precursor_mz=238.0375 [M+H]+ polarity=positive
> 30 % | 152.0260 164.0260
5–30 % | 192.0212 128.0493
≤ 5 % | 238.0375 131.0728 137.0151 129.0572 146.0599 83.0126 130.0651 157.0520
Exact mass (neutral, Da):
237.0305
Formula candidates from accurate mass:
C9H8N3O3P (-0.4 ppm), C10H8ClN3O2 (-1.2 ppm), C8H4FN5O3 (+1.7 ppm), C6H6F3N5S (+2.6 ppm); 8 CHNOPSFCl formulas within 5 ppm
Deduce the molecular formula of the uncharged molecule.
C10H8ClN3O2
Substructures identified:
carboxylic acid; benzene ring; aryl chloride
Structure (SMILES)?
Cc1c(C(=O)O)nnn1-c1cccc(Cl)c1
MS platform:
Orbitrap ID-X
Collision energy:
NCE 30
